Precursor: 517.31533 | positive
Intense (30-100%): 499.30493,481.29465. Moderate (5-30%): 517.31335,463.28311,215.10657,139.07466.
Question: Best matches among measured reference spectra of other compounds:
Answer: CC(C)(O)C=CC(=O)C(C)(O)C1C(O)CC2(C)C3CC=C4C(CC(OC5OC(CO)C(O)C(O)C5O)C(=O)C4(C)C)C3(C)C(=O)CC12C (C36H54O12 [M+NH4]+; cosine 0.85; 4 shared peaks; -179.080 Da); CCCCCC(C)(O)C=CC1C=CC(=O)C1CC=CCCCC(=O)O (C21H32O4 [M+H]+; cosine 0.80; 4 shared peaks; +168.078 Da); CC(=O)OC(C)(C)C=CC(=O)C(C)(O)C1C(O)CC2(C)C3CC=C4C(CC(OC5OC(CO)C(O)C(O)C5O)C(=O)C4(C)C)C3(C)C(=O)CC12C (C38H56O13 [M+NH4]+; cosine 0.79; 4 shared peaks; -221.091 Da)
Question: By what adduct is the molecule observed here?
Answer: [M+H]+
Question: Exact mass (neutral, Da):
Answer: 516.3087
Question: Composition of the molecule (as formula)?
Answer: C30H44O7
Question: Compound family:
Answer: Prenol lipids
Question: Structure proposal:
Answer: C(=O)(O)C(C)CC(=O)CC(C)C1CC(=O)C2(C)C3=C(C(=O)CC12C)C1(C)CCC(O)C(C)(C)C1CC3O
Question: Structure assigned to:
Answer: Ganoderic acid B
Question: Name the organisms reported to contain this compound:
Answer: Ganoderma lucidum, Ganoderma sinense
Question: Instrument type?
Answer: Orbitrap ID-X
Question: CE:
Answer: stepped or merged NCE 15/20/60
